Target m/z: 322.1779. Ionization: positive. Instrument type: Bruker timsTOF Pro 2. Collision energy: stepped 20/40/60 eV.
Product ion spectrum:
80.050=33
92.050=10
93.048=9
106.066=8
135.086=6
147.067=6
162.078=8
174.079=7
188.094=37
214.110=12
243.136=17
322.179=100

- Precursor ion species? [M+H]+
- Computed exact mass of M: 321.1702
- Can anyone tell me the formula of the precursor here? C17H20N7+
- What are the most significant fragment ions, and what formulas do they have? 243.136 C12H15N6+, 188.094 C9H10N5+, 80.050 C5H6N+
- Identify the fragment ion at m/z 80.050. C5H6N+
- Loss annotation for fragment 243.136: C5H5N
- Formula: C17H19N7
- RDBE: 12
- Functional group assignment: tertiary amine; aniline nitrogen; pyridine; piperazine; pyrazole
- Tentative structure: c1cnn(-c2cncc(N3CCN(Cc4ccncc4)CC3)n2)c1
